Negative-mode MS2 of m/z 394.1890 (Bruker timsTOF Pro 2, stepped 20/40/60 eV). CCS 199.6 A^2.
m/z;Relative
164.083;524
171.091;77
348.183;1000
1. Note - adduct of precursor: [M+HCOO]-
2. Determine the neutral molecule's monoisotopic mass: 349.1903
3. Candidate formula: C20H23N5O
4. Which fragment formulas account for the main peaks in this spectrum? 348.183 C20H22N5O-, 171.091 C11H11N2-, 164.083 C8H10N3O-
5. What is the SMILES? Cc1nc2ccccc2c(N2CC(C(N)=O)C(c3cnn(C)c3)C2)c1C
